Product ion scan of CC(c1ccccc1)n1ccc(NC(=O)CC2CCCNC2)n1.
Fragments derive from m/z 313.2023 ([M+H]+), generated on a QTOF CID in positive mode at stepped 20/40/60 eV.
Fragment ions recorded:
mz,intensity,formula
77.0386,14,C6H5+
79.0545,15,C6H7+
83.0493,3,C5H7O+
84.0557,22,C3H6N3+
103.0547,12,C8H7+
105.0703,100,C8H9+
108.0811,4,C7H10N+
126.0919,55,C7H12NO+
188.1192,29,C11H14N3+
209.1405,20,C10H17N4O+
313.2032,56,C18H25N4O+
